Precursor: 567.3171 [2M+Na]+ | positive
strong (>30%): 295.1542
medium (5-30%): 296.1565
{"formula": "C15H20N4O", "precursor_ion": "C30H40N8NaO2+", "instrument": "Bruker timsTOF Pro 2", "collision_energy": "20 eV", "ccs": "241.5"}
